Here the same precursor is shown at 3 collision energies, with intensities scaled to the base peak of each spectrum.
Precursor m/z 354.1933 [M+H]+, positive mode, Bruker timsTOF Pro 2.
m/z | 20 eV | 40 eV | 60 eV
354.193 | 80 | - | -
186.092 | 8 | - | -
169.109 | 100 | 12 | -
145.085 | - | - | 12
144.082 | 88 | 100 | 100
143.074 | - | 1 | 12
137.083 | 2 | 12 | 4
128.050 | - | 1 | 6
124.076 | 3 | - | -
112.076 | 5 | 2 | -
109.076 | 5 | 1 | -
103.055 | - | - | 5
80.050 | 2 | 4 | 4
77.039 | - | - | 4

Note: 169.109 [C7H13N4O+] is the top peak at low CE, replaced by 144.082 [C10H10N+] once the energy is high.
FRAGMENTS: 169.109 C7H13N4O+, 144.082 C10H10N+, 143.074 C10H9N+, 137.083 C6H9N4+
FORMULA: C19H23N5O2
SMILES: COC1CN(C(=O)CCc2cn(C)c3ccccc23)CC1c1c[nH]nn1
